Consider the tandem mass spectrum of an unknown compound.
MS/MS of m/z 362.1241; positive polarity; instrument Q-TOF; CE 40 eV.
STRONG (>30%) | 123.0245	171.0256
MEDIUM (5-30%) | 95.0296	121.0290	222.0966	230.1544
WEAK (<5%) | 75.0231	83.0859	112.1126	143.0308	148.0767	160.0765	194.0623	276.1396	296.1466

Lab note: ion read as [M+H]+, so M = 362.1241 - 1.0073 = 361.1168 Da.
Accurate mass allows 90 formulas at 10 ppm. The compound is C16H21F2NO4S (+2.5 ppm, 6 rings plus double bonds).
Annotated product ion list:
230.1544 C15H20NO+, loss of CH2F2O3S
171.0256 C8H5F2O2+, loss of C8H17NO2S
123.0245 C7H4FO+, loss of C9H18FNO3S
95.0296 C6H4F+, loss of C10H18FNO4S
Suggested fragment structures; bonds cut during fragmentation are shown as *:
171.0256 *C(=O)c1ccccc1OC(F)F
The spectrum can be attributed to 4-[2-(difluoromethoxy)benzoyl]-2,2-diethyl-1lambda6-thiomorpholine-1,1-dione, C16H21F2NO4S, CCC1(CC)CN(C(=O)c2ccccc2OC(F)F)CCS1(=O)=O.
